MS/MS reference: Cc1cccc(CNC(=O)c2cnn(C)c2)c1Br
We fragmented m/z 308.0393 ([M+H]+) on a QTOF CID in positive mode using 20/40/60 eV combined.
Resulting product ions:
77.0393 (0.06) C6H5+, 78.0471 (0.10), 103.0545 (0.17) C8H7+, 104.0623 (0.26) C8H8+, 109.0401 (0.20) C5H5N2O+, 182.9811 (1.00) C8H8Br+, 308.0399 (0.20) C13H15BrN3O+
